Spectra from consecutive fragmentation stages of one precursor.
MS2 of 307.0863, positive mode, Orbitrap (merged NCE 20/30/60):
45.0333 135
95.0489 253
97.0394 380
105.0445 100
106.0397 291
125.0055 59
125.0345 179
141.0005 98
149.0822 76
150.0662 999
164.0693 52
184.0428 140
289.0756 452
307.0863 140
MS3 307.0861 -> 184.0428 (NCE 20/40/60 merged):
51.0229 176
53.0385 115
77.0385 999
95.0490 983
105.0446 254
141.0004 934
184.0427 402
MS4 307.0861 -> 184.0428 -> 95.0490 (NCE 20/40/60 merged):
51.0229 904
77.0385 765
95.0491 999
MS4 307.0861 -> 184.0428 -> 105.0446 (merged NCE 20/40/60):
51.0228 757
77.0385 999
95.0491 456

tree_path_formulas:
C13H15N4O3S+ -(C5H5N3O)-> C8H10NO2S+
Adduct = [M+H]+
Formula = C13H14N4O3S
Smiles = O=C(NCCNS(=O)(=O)c1ccccc1)c1cnccn1
